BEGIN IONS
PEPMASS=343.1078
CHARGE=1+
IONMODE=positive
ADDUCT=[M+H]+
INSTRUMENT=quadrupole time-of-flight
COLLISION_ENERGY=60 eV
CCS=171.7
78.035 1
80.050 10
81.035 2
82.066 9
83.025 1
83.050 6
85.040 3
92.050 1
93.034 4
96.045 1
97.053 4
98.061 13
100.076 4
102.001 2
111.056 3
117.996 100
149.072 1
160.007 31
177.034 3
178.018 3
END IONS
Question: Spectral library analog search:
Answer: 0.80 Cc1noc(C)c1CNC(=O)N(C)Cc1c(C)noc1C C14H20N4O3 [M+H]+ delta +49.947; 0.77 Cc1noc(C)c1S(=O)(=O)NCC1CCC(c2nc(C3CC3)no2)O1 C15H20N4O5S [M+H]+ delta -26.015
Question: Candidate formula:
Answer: C13H18N4O5S
Question: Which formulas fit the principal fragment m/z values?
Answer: 160.007 C5H6NO3S+; 117.996 C3H4NO2S+; 100.076 C5H10NO+; 98.061 C5H8NO+; 85.040 C3H5N2O+; 83.050 C5H7O+; 82.066 C5H8N+; 80.050 C5H6N+
Question: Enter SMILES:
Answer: Cc1noc(C2CCC(CNS(=O)(=O)c3c(C)noc3C)O2)n1
